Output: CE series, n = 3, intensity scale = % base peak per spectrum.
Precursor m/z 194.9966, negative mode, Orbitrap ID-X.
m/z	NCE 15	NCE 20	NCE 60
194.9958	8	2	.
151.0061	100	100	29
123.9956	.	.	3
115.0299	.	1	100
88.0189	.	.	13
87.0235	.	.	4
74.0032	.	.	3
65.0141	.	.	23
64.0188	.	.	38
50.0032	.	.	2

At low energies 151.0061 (C7H4ClN2-) dominates the spectrum; 115.0299 (C7H3N2-) does so at high energies.
Adduct	[M-H]-
Formula	C8H5ClN2O2
Smiles	O=C(O)c1n[nH]c2ccc(Cl)cc12
